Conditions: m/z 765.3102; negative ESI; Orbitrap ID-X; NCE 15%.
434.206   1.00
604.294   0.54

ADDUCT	[M+HCOO]-
NEUTRAL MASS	720.3128
FORMULA	C37H48N6O5S2
CLASS	Carboxylic acids and derivatives / Amino acids, peptides, and analogues
NAME	ritonavir
SMILES	c1sc(C(C)C)nc1CN(C)C(=O)NC(C(=O)NC(Cc1ccccc1)CC(O)C(Cc1ccccc1)NC(=O)OCc1cncs1)C(C)C
